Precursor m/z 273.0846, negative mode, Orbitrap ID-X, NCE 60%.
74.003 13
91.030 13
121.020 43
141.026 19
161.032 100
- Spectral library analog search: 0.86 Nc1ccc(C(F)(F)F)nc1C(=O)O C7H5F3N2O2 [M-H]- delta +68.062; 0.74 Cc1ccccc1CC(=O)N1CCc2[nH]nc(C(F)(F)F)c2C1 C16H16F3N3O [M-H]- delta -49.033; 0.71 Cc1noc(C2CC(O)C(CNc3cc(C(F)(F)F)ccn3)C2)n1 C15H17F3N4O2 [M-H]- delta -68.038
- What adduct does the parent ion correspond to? [M-H]-
- Possible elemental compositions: C7H16F2N4O3S (+2.8 ppm), C10H10N8O2 (-2.9 ppm), C12H13F3N2O2 (-3.8 ppm); 14 CHNOPSFCl formulas within 5 ppm
- Elemental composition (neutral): C12H13F3N2O2
- Annotate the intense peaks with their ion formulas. 161.032 C6H4F3N2-, 141.026 C6H3F2N2-, 121.020 C6H2FN2-
- Which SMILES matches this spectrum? CC1CN(c2ncccc2C(F)(F)F)CC1C(=O)O
